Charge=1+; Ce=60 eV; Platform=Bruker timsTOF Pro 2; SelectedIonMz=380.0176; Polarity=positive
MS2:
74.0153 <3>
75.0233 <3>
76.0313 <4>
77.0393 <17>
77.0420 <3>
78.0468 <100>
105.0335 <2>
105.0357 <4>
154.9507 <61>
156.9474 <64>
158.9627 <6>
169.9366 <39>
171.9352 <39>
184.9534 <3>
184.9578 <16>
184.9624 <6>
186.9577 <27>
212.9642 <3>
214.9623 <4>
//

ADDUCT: [M+H]+
NEUTRAL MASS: 379.0089
PRECURSOR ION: C13H19BrNO5S+
FRAGMENTS: 169.9366 C6H3BrO+, 154.9507 C6H4Br+, 78.0468 C6H6+, 77.0393 C6H5+, 76.0313 C6H4+, 75.0233 C6H3+
DIAGNOSTIC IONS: 77.0393 = phenyl
FORMULA: C13H18BrNO5S
RDBE: 5
GROUPS: carboxylic acid; methoxy; sulfonamide; benzene ring; aryl bromide
SMILES: CCN(CC(C)C(=O)O)S(=O)(=O)c1ccc(Br)c(OC)c1
